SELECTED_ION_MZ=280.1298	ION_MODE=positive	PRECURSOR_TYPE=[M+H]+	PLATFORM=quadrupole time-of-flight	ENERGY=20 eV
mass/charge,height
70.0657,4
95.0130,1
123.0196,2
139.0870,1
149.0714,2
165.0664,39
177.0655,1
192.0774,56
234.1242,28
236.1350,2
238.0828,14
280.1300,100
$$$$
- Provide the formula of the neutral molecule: C13H17N3O4
- Give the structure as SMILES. CCCn1nc(C(=O)N2CCCC2C(=O)O)ccc1=O
